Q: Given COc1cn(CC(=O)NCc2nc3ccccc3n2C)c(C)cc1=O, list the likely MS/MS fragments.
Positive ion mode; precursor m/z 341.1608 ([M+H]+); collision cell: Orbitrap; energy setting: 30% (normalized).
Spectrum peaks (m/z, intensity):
152.0702 12 C8H10NO2+
160.0865 5 C9H10N3+
180.0652 100 C9H10NO3+
202.0972 6 C11H12N3O+
